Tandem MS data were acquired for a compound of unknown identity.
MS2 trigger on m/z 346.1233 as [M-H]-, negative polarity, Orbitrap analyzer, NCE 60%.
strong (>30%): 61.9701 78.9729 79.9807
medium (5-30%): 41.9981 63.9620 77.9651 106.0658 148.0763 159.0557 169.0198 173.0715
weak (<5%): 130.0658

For [M-H]- the neutral molecule weighs 346.1233 + 1.0073 = 347.1306.
With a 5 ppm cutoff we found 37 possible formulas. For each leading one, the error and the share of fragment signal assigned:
C17H21N3O3S +0.6 ppm, 100%
C14H22FN3O4S -2.7 ppm, 98%
C11H22N7O2PS +3.6 ppm, 100%
C15H26NO4PS -4.1 ppm, 96%
Result: C17H21N3O3S (+0.6 ppm, RDBE 9). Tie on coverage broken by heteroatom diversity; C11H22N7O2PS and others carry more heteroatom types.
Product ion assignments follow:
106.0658 C7H8N-, loss of C10H12N2O3S
79.9807 H2NO2S-, loss of C17H18N2O
78.9729 HNO2S-, loss of C17H19N2O
77.9651 NO2S-, loss of C17H20N2O
61.9701 NOS-, loss of C17H20N2O2
Formula C17H21N3O3S - structure Cc1c(C(=O)N2CCCC2c2cccn2C)cccc1S(N)(=O)=O.
